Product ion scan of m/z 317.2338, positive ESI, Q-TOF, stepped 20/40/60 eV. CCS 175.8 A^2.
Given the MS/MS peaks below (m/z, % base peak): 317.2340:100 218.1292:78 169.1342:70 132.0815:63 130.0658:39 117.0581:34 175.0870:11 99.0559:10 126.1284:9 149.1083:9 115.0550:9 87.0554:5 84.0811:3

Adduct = [M+H]+
Formula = C18H28N4O
Smiles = CC1CCN(CCNC(=O)N2CCCC2c2cccnc2)CC1
Name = N-[2-(4-methylpiperidin-1-yl)ethyl]-2-(pyridin-3-yl)pyrrolidine-1-carboxamide
